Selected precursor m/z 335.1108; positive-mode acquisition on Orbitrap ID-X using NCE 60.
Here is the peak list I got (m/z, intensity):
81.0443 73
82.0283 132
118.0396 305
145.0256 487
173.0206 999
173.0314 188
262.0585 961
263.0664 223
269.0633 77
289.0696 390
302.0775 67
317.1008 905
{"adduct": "[M+H]+", "formula": "C16H13F3N4O", "groups": "amide; benzene ring; pyridine; trifluoromethyl", "smiles": "CCc1nc2c(NC(=O)c3ccc(C(F)(F)F)cc3)cccn2n1", "name": "N-{2-ETHYL-[1,2,4]TRIAZOLO[1,5-A]PYRIDIN-8-YL}-4-(TRIFLUOROMETHYL)BENZAMIDE"}
